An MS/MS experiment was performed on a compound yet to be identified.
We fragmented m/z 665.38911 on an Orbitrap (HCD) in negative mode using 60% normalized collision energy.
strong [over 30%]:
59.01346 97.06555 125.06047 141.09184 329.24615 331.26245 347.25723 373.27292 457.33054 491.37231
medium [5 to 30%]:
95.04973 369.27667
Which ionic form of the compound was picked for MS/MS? [M+HCOO]-
What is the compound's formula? C35H56O9
NP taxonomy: Terpenoids / Triterpenoids / Dammarane and Protostane triterpenoids
Enter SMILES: C=C(C)C(O)CCC(C)(O)C1(O)CCC2(C)C1C(OC(C)=O)CC1C3(C)CCC(OC(=O)CC(=O)O)C(C)(C)C3CCC12C
